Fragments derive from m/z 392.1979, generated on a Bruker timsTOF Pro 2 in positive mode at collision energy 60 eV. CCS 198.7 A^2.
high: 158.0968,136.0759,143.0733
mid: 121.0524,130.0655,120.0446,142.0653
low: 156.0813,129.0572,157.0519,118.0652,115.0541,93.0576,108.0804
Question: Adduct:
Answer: [M+H]+
Question: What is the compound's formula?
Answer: C23H25N3O3
Question: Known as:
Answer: 2-(7-ethyl-1H-indol-3-yl)-N-[1-(2-methoxyphenyl)-2-oxopyrrolidin-3-yl]acetamide
Question: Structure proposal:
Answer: CCc1cccc2c(CC(=O)NC3CCN(c4ccccc4OC)C3=O)c[nH]c12
